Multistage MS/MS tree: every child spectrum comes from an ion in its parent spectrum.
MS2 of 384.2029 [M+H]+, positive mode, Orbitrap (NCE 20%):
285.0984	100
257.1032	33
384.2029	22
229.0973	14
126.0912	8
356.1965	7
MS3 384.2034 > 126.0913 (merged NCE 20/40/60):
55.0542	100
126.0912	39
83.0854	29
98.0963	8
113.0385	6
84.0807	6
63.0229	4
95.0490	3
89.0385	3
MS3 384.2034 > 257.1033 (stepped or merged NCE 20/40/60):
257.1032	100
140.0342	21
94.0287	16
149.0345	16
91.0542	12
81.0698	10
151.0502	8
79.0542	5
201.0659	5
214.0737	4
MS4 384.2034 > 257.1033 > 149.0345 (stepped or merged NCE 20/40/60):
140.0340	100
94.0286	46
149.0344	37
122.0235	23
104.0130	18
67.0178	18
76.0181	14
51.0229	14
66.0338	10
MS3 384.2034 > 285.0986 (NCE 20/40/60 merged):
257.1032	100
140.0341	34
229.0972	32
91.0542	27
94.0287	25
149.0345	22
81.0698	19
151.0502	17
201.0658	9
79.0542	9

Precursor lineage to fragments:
C20H26N5O3+ -(C13H14N4O2)-> C7H12NO+
C20H26N5O3+ -(C7H13NO)-> C13H13N4O2+
C20H26N5O3+ -(C6H13N)-> C14H13N4O3+
{"formula": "C20H25N5O3", "smiles": "C1CCC(C)CN1C(=O)C(Cc1cn(-c2cncc(C(=O)O)c2)nn1)C1CC1", "name": "5-{4-[2-cyclopropyl-3-(3-methylpiperidin-1-yl)-3-oxopropyl]-1H-1,2,3-triazol-1-yl}pyridine-3-carboxylic acid"}
